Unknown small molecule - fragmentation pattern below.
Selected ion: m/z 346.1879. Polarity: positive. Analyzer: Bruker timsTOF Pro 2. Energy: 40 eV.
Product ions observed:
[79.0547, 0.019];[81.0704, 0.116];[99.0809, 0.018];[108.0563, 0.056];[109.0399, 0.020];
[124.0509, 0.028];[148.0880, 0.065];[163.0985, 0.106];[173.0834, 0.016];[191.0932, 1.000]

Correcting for [M+H]+, the parent compound comes out at 346.1879 - 1.0073 = 345.1806 Da.
37 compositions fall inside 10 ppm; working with C17H23N5O3 (+1.5 ppm; RDBE 9).
Here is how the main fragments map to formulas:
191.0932 C9H11N4O+, loss of C8H13NO2
163.0985 C8H11N4+, loss of C9H13NO3
148.0880 C8H10N3+, loss of C9H14N2O3
108.0563 C5H6N3+, loss of C12H18N2O3
81.0704 C6H9+, loss of C11H15N5O3
Candidate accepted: CCC1CCC(C(=O)N2CC(C)(c3nnc(-c4cn(C)cn4)o3)C2)O1, C17H23N5O3.
